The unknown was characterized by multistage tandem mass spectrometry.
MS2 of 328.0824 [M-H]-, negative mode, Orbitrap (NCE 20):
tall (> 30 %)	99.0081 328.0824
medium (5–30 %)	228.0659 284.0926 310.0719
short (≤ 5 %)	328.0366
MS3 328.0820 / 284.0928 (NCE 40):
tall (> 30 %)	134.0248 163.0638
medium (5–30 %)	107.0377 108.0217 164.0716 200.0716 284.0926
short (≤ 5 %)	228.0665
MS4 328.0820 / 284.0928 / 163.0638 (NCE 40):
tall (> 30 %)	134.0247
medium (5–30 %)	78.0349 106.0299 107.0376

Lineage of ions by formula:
C17H14NO6-, minus CO2 gives C16H14NO4-, minus C7H5O2 gives C9H9NO2-
What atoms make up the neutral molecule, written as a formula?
C17H15NO6
Structure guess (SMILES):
O=C(O)CCC(=O)Nc1ccc(Oc2ccc3c(c2)OCO3)cc1
Compound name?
4-[4-(1,3-benzodioxol-5-yloxy)anilino]-4-oxobutanoic acid
